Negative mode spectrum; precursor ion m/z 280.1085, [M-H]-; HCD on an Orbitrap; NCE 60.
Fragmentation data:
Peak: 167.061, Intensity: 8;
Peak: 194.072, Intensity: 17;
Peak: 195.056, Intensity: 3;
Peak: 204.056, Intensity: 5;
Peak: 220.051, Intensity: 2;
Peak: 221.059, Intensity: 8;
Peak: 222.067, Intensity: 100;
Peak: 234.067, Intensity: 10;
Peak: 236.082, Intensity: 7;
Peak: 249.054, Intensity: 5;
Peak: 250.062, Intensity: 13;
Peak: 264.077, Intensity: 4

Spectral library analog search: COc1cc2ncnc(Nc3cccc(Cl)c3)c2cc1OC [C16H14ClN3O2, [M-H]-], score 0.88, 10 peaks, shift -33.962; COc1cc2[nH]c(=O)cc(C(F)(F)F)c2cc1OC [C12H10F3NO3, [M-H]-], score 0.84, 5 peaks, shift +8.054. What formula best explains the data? C16H15N3O2. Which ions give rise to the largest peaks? 264.077 C15H10N3O2-; 250.062 C14H8N3O2-; 249.054 C14H7N3O2-; 236.082 C14H10N3O-; 234.067 C14H8N3O-; 222.067 C13H8N3O-; 221.059 C13H7N3O-; 204.056 C13H6N3-. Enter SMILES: COc1cc2ncnc(Nc3ccccc3)c2cc1OC.
